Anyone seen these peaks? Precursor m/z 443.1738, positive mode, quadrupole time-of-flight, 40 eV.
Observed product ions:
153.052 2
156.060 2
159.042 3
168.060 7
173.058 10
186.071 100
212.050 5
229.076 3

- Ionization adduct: [M+H]+
- Monoisotopic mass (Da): 442.1650
- Identify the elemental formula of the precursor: C20H26F3N4O2S+
- Propose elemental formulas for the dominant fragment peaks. 173.058 C9H8F3+
- Formula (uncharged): C20H25F3N4O2S
- Proposed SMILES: c1(C(CC(C)C)NC(=O)Nc2nnc(C3CCOCC3)s2)cccc(C(F)(F)F)c1
